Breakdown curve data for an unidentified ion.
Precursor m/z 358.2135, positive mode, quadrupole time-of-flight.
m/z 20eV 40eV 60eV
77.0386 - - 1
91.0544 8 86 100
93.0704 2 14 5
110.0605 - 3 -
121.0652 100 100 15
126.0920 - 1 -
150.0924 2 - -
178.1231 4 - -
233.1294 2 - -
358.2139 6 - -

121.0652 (C8H9O+) dominates at low energy and 91.0544 (C7H7+) at high energy.
Adduct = [M+H]+
Fragments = 121.0652 C8H9O+; 93.0704 C7H9+; 91.0544 C7H7+
Formula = C20H27N3O3
Name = 1-cyclopropyl-3-[(3,5-diethyl-1,2-oxazol-4-yl)methyl]-1-[(2-methoxyphenyl)methyl]urea
Smiles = c1(CC)noc(CC)c1CNC(=O)N(Cc1ccccc1OC)C1CC1
